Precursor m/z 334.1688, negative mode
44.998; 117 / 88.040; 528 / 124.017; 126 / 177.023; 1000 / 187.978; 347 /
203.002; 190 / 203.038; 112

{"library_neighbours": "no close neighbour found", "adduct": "[M-H]-", "candidate_formulas": "C18H26ClN3O (-1.1 ppm), C11H25F4N5S (-1.8 ppm), C11H23ClFN9 (+3.5 ppm); 15 CHNOPSFCl formulas within 5 ppm", "formula": "C18H26ClN3O", "fragments": "203.038 C11H8ClN2-, 177.023 C9H6ClN2-", "class": "Aminoquinolines and derivatives", "smiles": "C(C)(CCCN(CC)CCO)Nc1ccnc2cc(Cl)ccc12", "name": "Hydroxychloroquine", "instrument": "Orbitrap ID-X", "collision_energy": "NCE 45%"}
